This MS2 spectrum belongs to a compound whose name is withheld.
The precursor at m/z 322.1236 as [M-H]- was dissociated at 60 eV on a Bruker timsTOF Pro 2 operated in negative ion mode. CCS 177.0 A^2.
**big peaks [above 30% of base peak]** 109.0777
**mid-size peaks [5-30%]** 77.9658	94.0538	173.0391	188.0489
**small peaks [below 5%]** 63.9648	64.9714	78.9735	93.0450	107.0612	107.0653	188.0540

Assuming [M-H]-, subtracting the adduct gives 322.1236 + 1.0073 = 323.1309 Da for the neutral.
Candidates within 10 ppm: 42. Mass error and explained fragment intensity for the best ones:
C15H21N3O3S +1.6 ppm, 99%
C12H22FN3O4S -1.9 ppm, 98%
C9H22N7O2PS +4.8 ppm, 99%
C12H25N3O3S2 -8.8 ppm, 98%
Fragment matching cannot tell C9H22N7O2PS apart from C15H21N3O3S; the correct formula is C15H21N3O3S (+1.6 ppm, RDBE 7).
Explained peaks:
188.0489 C6H10N3O2S-, loss of C9H10O
173.0391 C6H9N2O2S-, loss of C9H11NO
109.0777 C6H9N2-, loss of C9H11NO3S
94.0538 C5H6N2-, loss of C10H14NO3S
77.9658 NO2S-, loss of C15H20N2O
Proposed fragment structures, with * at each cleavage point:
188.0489 *NS(=O)(=O)c1c(C)nn(C)c1C
173.0391 *S(=O)(=O)c1c(C)nn(C)c1C
109.0777 *c1c(C)nn(C)c1C
77.9658 *NS(*)(=O)=O
Assigned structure Cc1nn(C)c(C)c1S(=O)(=O)NCC(O)Cc1ccccc1; molecular formula C15H21N3O3S.
